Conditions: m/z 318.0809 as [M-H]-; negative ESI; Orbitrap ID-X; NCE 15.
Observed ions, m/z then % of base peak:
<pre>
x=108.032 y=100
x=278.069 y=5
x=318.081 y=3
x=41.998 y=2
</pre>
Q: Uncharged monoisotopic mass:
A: 319.0881
Q: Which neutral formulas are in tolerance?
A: C14H11F2N5O2 (+0.3 ppm), C9H17N7O2S2 (-1.1 ppm), C18H19Cl2N (-4.0 ppm); 28 CHNOPSFCl formulas within 5 ppm
Q: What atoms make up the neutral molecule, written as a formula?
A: C14H11F2N5O2
Q: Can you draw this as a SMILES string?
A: n1oc(C2Cc3ccccc3OC2C(F)F)nc1-c1ncn[nH]1
